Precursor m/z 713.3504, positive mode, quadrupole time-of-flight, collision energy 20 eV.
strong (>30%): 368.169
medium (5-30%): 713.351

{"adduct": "[2M+Na]+", "neutral_mass": "345.1801", "formula": "C17H23N5O3", "fragments": "368.169 C17H23N5NaO3+"}
